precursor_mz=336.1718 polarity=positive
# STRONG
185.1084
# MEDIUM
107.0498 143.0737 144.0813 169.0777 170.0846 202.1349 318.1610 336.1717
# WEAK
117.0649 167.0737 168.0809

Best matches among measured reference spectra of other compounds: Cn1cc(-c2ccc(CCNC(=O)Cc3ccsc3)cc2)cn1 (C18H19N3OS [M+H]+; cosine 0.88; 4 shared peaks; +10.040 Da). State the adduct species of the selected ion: [M+H]+. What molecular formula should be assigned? C20H21N3O2. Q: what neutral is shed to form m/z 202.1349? C8H6O2. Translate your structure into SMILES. Cc1cc(C)n(-c2ccccc2CNC(=O)Cc2ccccc2O)n1. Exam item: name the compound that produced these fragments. N-{[2-(3,5-dimethyl-1H-pyrazol-1-yl)phenyl]methyl}-2-(2-hydroxyphenyl)acetamide. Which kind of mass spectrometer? Bruker timsTOF Pro 2. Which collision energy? stepped 20/40/60 eV. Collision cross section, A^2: 179.1.
